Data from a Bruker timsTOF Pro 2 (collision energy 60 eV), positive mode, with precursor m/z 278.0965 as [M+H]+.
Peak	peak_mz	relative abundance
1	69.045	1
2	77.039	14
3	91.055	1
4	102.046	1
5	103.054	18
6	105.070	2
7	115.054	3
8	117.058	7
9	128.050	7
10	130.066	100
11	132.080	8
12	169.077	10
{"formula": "C13H15N3O2S", "fragments": "130.066 C9H8N+; 103.054 C8H7+; 77.039 C6H5+", "rdbe": "8", "smiles": "CS(=O)(=O)N1CC(n2ccnc2)Cc2ccccc21"}
